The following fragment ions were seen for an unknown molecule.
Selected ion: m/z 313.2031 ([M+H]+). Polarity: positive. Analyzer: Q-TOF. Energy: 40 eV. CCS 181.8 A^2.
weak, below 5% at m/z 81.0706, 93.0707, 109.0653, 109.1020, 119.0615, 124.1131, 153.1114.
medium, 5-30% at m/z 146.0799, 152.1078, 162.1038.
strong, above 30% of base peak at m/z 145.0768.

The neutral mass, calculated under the [M+H]+ assumption, is 313.2031 - 1.0073 = 312.1958 Da.
formula_candidates=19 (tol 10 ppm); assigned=C18H24N4O; error=+2.6 ppm; rdbe=9
Diagnostic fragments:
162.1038 C9H12N3+, loss of C9H13NO
152.1078 C9H14NO+, loss of C9H11N3
145.0768 C9H9N2+, loss of C9H16N2O
124.1131 C8H14N+, loss of C10H11N3O
109.1020 C8H13+, loss of C10H12N4O
93.0707 C7H9+, loss of C11H16N4O
Annotation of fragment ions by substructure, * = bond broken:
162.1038 *NCc1cn2c(C)cccc2n1
152.1078 *C(=O)CC1CC2CCC(C1)N2
145.0768 *Cc1cn2c(C)cccc2n1
124.1131 *CC1CC2CCC(C1)N2
Structure: Cc1cccc2nc(CNC(=O)CC3CC4CCC(C3)N4)cn12 (C18H24N4O).
